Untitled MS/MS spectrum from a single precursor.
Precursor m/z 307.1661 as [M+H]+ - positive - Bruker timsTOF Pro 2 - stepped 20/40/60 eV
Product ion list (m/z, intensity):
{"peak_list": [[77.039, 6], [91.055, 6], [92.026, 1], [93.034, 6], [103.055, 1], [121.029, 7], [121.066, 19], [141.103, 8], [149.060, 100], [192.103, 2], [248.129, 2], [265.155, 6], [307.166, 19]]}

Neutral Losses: C2H2O (ketene) to 265.155
Formula: C16H22N2O4
Smiles: CCOc1cccc(C(=O)N2CCOC(CNC(C)=O)C2)c1
